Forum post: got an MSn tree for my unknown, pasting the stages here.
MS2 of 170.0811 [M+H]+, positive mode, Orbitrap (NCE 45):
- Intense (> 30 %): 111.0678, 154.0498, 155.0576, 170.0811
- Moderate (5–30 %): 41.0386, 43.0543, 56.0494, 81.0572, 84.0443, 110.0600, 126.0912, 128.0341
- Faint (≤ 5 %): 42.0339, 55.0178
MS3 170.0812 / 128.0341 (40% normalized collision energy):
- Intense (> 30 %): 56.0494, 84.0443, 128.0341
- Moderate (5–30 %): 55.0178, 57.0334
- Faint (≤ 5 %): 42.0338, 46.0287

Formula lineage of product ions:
C8H12NO3+, minus C3H6 gives C5H6NO3+
{"formula": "C8H11NO3", "smiles": "Cc1nc(C(C)C)oc1C(=O)O", "name": "4-methyl-2-(propan-2-yl)-1,3-oxazole-5-carboxylic acid"}
